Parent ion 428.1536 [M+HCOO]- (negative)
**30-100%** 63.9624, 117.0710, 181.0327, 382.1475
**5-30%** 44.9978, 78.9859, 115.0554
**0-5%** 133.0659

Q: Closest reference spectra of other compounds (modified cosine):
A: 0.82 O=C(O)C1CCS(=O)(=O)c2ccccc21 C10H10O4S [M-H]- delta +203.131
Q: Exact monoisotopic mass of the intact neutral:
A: 383.1555
Q: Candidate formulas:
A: C14H26F5NO3S (+0.1 ppm), C20H27F2NS2 (+0.3 ppm), C22H25NO3S (-0.3 ppm), C15H19F6N5 (+2.4 ppm), C19H23F2NO5 (+2.5 ppm); 41 CHNOPSFCl formulas within 5 ppm
Q: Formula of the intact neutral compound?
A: C22H25NO3S
Q: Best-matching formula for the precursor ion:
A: C23H26NO5S-
Q: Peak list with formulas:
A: 181.0327 C9H9O2S-; 117.0710 C9H9-; 63.9624 O2S-
Q: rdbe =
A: 11
Q: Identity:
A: N-[1-(3-methylphenyl)cyclopentyl]-1,1-dioxo-3,4-dihydro-2H-1lambda6-benzothiopyran-4-carboxamide
Q: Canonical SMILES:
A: c1ccc2c(c1)C(C(=O)NC1(c3cccc(C)c3)CCCC1)CCS2(=O)=O
Q: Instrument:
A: Orbitrap ID-X, MSn scans merged into one pseudo-MS2
Q: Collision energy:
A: NCE 15/20/40/60 merged
